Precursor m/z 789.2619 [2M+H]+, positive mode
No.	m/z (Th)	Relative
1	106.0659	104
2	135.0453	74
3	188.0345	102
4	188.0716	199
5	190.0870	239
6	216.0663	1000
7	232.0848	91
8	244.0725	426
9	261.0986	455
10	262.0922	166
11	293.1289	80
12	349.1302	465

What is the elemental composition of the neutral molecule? C20H18N4O5
Label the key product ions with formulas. 349.1302 C19H17N4O3+; 261.0986 C12H13N4O3+; 244.0725 C12H10N3O3+; 135.0453 C8H7O2+; 106.0659 C7H8N+
Structure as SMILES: Cc1c(C(=O)NC(C(=O)O)c2ccccc2)nnn1-c1ccc2c(c1)OCCO2
MS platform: Bruker timsTOF Pro 2
Collision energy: 60 eV
Collision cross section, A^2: 285.4
